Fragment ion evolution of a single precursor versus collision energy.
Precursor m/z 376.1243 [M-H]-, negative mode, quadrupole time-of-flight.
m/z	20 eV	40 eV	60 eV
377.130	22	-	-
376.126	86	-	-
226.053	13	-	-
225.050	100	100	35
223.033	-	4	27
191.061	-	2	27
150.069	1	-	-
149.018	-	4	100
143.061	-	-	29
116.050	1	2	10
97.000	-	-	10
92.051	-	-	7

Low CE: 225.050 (C13H9N2S-) most intense. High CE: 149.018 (C7H5N2S-) most intense.
{"fragments": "225.050 C13H9N2S-; 223.033 C13H7N2S-; 149.018 C7H5N2S-; 143.061 C9H7N2-", "formula": "C20H19N5OS", "smiles": "O=C(NCCCn1ccnc1)c1cn(-c2ccccc2)nc1-c1cccs1", "name": "N-[3-(1H-imidazol-1-yl)propyl]-1-phenyl-3-(thiophen-2-yl)-1H-pyrazole-4-carboxamide"}
